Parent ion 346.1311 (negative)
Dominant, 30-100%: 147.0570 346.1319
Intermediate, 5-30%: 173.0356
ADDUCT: [M-H]-
NEUTRAL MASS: 347.1382
FORMULA: C19H17N5O2
SMILES: c1ccc(-n2cc(C)c(NC(=O)Nc3ccc4c(c3)CC(=O)N4)n2)cc1
INSTRUMENT: Bruker timsTOF Pro 2
COLLISION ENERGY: 20 eV
CCS: 197.2
